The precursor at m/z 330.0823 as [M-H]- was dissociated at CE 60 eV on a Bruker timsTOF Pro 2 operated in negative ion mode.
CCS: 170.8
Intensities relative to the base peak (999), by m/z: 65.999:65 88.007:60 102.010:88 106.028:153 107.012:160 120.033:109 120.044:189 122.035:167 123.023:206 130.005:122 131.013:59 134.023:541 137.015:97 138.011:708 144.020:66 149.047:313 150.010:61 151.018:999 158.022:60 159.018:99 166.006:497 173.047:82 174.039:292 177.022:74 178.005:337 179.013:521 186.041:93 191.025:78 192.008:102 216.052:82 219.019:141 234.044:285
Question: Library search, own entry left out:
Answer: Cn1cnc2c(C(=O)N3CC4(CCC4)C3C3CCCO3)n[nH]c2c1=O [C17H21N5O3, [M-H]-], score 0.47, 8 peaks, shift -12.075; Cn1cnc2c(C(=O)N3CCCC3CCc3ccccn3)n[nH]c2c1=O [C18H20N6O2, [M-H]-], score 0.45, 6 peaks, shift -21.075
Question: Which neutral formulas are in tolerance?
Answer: C12H12F3N5O3 (+1.1 ppm), C13H17NO9 (-2.3 ppm), C14H21NO4S2 (-4.9 ppm); 66 CHNOPSFCl formulas within 10 ppm
Question: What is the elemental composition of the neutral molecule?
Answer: C12H12F3N5O3
Question: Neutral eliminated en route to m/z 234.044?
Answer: C3H6F2O
Question: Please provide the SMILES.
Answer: [nH]1nc(C(=O)N2CCOCC2C(F)(F)F)c2ncn(C)c(=O)c12
